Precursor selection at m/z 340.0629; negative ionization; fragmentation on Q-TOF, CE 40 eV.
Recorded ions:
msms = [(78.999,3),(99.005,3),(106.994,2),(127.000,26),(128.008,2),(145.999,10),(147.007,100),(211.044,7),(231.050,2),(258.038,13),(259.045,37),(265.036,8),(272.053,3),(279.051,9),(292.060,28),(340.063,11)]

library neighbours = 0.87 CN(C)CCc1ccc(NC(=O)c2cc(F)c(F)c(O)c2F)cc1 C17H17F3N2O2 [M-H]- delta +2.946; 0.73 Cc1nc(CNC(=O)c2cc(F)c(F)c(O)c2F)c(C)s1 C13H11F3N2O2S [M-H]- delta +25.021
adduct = [M-H]-
candidate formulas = C16H14F3NO2S (+1.3 ppm), C11H21ClN3O3PS (-8.2 ppm), C11H13Cl2N9 (+9.0 ppm); 99 CHNOPSFCl formulas within 10 ppm
formula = C16H14F3NO2S
smiles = CSCCc1ccc(NC(=O)c2cc(F)c(F)c(O)c2F)cc1
